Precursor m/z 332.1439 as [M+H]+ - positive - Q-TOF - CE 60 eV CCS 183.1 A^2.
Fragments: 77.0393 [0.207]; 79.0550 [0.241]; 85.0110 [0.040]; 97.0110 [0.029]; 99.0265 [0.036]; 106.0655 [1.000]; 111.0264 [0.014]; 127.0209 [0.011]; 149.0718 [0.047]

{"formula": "C17H21N3O2S", "groups": "urea; pyridine; morpholine; thiophene", "smiles": "Cc1cccc(CNC(=O)N2CC(C)OC(c3ccsc3)C2)n1", "name": "2-methyl-N-[(6-methylpyridin-2-yl)methyl]-6-(thiophen-3-yl)morpholine-4-carboxamide"}
